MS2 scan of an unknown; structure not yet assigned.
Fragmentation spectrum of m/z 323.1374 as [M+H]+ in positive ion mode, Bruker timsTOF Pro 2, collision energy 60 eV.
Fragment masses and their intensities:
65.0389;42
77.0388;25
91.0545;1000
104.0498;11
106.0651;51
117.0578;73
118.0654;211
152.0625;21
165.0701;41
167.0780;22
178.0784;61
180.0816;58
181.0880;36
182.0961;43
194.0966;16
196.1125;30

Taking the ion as [M+H]+, the neutral mass is 323.1374 - 1.0073 = 322.1301 Da.
How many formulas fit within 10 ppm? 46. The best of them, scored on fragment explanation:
C12H15FN8O2 -0.2 ppm, 100%
C17H17F3N2O +2.6 ppm, 100%
C15H14N8O +3.3 ppm, 100%
C9H16F2N8O3 -3.8 ppm, 100%
C10H14F4N8 +7.4 ppm, 100%
Product-ion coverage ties C17H17F3N2O with C15H14N8O; formula assigned as C17H17F3N2O (+2.6 ppm, RDBE 9).
Working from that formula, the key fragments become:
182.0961 C13H12N+, loss of C4H6F3NO
181.0880 C13H11N+, loss of C4H7F3NO
165.0701 C13H9+, loss of C4H9F3N2O
118.0654 C8H8N+, loss of C9H10F3NO
117.0578 C8H7N+, loss of C9H11F3NO
106.0651 C7H8N+, loss of C10H10F3NO
91.0545 C7H7+, loss of C10H11F3N2O; benzyl/tropylium
Spectrum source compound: O=C(CNc1ccccc1Cc1ccccc1)NCC(F)(F)F, C17H17F3N2O.
